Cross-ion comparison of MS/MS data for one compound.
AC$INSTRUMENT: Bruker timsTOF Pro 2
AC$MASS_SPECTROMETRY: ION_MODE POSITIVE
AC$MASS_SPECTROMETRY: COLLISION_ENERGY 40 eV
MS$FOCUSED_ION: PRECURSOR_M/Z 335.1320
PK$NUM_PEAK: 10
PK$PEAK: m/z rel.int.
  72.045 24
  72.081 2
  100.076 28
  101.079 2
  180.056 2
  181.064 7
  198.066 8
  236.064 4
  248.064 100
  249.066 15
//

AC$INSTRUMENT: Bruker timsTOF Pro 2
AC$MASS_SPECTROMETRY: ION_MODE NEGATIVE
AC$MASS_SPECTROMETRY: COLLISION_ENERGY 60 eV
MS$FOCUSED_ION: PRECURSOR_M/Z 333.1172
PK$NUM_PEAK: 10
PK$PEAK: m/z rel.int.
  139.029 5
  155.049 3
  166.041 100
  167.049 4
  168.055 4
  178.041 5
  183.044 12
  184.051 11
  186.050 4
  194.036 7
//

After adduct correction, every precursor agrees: 334.1247 from 335.1320 as [M+H]+; 334.1245 from 333.1172 as [M-H]-.
FORMULA	C16H16F2N4O2
FRAGMENTS	from the [M-H]- precursor, 194.036 C11H4N3O-; 184.051 C10H6N3O-; 178.041 C11H4N3-; 166.041 C10H4N3-; 139.029 C9H3N2-
SMILES	c12cc(OC(F)F)ccc1ncc(C#N)c2NCCC(=O)N(C)C
